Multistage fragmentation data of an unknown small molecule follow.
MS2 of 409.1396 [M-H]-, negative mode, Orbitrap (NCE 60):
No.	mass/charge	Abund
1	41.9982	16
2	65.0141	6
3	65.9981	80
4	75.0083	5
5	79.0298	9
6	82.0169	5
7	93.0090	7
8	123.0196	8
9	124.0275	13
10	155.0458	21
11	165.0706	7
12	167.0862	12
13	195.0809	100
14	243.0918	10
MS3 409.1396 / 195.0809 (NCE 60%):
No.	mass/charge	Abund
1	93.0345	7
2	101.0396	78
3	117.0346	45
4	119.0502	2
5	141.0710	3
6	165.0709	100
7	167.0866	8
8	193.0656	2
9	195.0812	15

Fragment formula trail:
C22H21N2O6-, minus C8H10N2O5 gives C14H11O-
1. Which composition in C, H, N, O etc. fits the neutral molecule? C22H22N2O6
2. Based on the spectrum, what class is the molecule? Diphenylmethanes
3. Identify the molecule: Darusentan
4. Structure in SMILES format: COc1cc(OC)nc(OC(C(=O)O)C(OC)(c2ccccc2)c2ccccc2)n1
